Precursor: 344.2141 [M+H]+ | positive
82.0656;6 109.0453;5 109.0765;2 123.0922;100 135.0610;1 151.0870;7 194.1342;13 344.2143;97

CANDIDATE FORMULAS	C18H31FNO2P (-2.4 ppm), C20H26FN3O (+2.4 ppm), C15H32F2NO3P (-5.7 ppm); 25 CHNOPSFCl formulas within 10 ppm
FORMULA	C20H26FN3O
PRECURSOR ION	C20H27FN3O+
GROUPS	amide, benzene ring, piperidine, pyrazole, aryl fluoride
SMILES	C1CC(Cc2ccc(F)cc2)CCN1C(=O)Cc1c(C)nn(C)c1C
INSTRUMENT	Bruker timsTOF Pro 2
COLLISION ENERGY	20/40/60 eV combined
CCS	191.4
